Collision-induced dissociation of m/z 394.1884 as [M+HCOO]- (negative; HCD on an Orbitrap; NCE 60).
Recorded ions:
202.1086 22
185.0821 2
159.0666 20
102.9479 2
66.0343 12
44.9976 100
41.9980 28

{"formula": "C20H23N5O", "smiles": "CCC(C(=O)NCCNc1ccc(-n2cccc2)nn1)c1ccccc1"}
